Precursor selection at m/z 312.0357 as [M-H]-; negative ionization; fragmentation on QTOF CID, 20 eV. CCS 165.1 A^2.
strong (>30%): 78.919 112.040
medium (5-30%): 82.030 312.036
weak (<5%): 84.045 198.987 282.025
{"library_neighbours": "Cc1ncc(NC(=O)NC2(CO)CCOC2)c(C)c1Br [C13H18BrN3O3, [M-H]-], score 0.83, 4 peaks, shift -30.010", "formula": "C12H16BrN3O2", "neutral_losses": "CH2O (formaldehyde) to 282.025", "diagnostic_ions": "78.919 = bromide", "smiles": "c1(Br)cnc(C(C)C)nc1C(=O)NC(C=C)CO", "name": "5-bromo-N-[(2R)-1-hydroxybut-3-en-2-yl]-2-(propan-2-yl)pyrimidine-4-carboxamide"}
